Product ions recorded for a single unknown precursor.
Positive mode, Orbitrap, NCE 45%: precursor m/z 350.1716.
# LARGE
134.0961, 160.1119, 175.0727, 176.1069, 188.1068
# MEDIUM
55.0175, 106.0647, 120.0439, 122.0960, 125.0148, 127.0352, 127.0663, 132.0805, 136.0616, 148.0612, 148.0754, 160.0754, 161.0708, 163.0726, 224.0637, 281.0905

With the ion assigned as [M+H]+, the free molecule has mass 350.1716 - 1.0073 = 349.1643.
26 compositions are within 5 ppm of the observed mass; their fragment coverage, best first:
C18H19N7O -2.2 ppm, 89%
C20H22F3NO -2.9 ppm, 87%
C17H23N3O5 +1.6 ppm, 74%
Peak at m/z 148.0612: consistent with C6H6N5+ from C18H19N7O, impossible for C20H22F3NO.
Given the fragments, C18H19N7O is the most plausible formula (-2.2 ppm; RDBE 13).
The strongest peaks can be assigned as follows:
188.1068 C12H14NO+, loss of C6H6N6
176.1069 C11H14NO+, loss of C7H6N6
175.0727 C7H7N6+, loss of C11H13NO
160.1119 C11H14N+, loss of C7H6N6O
160.0754 C10H10NO+, loss of C8H10N6
134.0961 C9H12N+, loss of C9H8N6O
120.0439 C7H6NO+, loss of C11H14N6
It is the C18H19N7O compound drawn as CCN(C(=O)C1CN(c2cc(-n3cncn3)ncn2)C1)c1ccccc1.
